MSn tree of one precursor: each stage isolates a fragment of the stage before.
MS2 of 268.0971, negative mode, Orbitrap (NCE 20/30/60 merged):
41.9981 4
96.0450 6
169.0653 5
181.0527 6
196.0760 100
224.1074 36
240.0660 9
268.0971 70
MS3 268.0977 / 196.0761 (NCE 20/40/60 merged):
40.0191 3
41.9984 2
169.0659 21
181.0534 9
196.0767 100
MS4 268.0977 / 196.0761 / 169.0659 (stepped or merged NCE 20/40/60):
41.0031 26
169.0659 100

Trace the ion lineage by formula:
C16H14NO3-, minus C3H4O2 gives C13H10NO-, minus CHN gives C12H9O-
1. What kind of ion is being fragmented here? [M-H]-
2. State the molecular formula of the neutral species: C16H15NO3
3. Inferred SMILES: O=C(NC1(C(=O)O)CCC1)c1ccc2ccccc2c1
